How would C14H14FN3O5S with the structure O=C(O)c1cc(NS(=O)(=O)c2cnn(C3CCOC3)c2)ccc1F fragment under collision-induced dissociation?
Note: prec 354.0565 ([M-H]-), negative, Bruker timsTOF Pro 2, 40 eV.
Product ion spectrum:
67.0294, 0.14 C3H3N2-
89.0259, 0.04
107.0607, 0.08 C6H7N2-
108.0234, 0.02
109.0328, 0.19
110.0400, 0.13
128.0372, 0.04
129.9842, 0.43 C3H2N2O2S-
137.0716, 0.49 C7H9N2O-
148.0443, 0.08
172.9941, 0.05
189.0828, 0.05
201.0338, 0.28 C7H9N2O3S-
205.0771, 0.02
240.0247, 1.00 C9H7FN3O2S-
280.0568, 0.04 C12H11FN3O2S-
